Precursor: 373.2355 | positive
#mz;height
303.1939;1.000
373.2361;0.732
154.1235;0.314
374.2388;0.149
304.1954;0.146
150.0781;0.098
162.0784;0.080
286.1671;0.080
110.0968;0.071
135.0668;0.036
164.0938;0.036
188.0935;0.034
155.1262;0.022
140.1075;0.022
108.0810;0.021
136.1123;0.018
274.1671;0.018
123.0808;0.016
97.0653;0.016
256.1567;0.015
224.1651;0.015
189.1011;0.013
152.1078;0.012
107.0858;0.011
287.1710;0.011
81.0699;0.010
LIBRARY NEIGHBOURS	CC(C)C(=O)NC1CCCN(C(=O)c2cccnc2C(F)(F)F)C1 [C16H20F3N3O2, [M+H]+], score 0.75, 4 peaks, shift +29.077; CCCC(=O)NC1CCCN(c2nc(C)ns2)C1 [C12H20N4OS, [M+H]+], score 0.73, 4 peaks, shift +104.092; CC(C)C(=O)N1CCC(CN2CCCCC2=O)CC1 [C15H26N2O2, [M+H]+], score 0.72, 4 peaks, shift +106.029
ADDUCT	[M+H]+
FORMULA	C19H28N6O2
SMILES	CC(C)C(=O)N1CC(CNc2ncnc3c2cnn3C)C2(CCOCC2)C1
INSTRUMENT	Bruker timsTOF Pro 2
COLLISION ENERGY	40 eV
CCS	192.4
